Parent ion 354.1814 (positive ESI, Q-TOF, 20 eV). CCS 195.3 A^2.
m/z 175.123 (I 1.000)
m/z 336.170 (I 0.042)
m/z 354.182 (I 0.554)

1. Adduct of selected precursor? [M+H]+
2. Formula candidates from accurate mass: C20H23N3O3 (+0.5 ppm), C16H29ClFNO4 (-7.9 ppm), C16H19N9O (+8.1 ppm), C16H27N5S2 (+9.4 ppm); 46 CHNOPSFCl formulas within 10 ppm
3. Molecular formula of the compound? C20H23N3O3
4. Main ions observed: 336.170 C20H22N3O2+, 175.123 C11H15N2+
5. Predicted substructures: carboxylic acid; amide; tertiary amine; benzene ring; pyridine; pyrrolidine
6. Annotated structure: CC(C(=O)NCc1ccc(C(=O)O)cc1)N1CCC(c2cccnc2)C1
